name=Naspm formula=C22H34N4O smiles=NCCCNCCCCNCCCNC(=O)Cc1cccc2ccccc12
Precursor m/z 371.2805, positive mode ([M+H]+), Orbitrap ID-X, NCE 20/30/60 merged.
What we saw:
Ion at 58.0650, int. 0.18
Ion at 84.0806, int. 0.51
Ion at 112.1119, int. 0.77
Ion at 129.1384, int. 1.00
Ion at 141.0698, int. 0.68
Ion at 226.1231, int. 0.51
Ion at 297.1969, int. 0.33
Ion at 371.2817, int. 0.20
